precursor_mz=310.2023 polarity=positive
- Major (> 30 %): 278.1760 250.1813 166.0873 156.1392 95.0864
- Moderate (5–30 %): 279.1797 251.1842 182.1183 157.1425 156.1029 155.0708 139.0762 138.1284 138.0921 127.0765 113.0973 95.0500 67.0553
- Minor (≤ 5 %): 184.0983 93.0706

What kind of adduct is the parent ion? [M+H]+. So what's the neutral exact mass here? 309.1940. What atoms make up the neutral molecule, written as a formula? C17H27NO4. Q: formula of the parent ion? C17H28NO4+. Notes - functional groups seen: ester; amide; methoxy; morpholine. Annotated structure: C1(C(=O)N2CCOC3(CCCCC3)C2)CCC(C(=O)OC)C1. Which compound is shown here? rac-methyl (1R,3S)-3-{1-oxa-4-azaspiro[5.5]undecane-4-carbonyl}cyclopentane-1-carboxylate. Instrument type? Bruker timsTOF Pro 2. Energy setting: 40 eV. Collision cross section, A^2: 173.3.
